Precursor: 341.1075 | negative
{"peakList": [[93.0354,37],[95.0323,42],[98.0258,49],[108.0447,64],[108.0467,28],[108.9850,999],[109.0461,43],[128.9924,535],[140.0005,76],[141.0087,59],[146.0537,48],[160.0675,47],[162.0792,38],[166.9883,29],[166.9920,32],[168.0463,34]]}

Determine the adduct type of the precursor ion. [M-H]-
Formula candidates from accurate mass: C16H20ClFN2O3 (+0.4 ppm), C17H24ClO3P (-1.1 ppm), C17H15F5N2 (-2.2 ppm), C16H23ClN2O2S (-6.1 ppm), C14H20Cl2N6 (+6.2 ppm); 73 CHNOPSFCl formulas within 10 ppm
Top-ranked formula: C16H20ClFN2O3
The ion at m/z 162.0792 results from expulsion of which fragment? C7H9ClFO2
Elucidated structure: CN(C)C(=O)C1CCC(C(=O)O)N(Cc2ccc(Cl)cc2F)C1
Instrument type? Bruker timsTOF Pro 2
Collision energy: 60 eV
CCS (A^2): 183.1
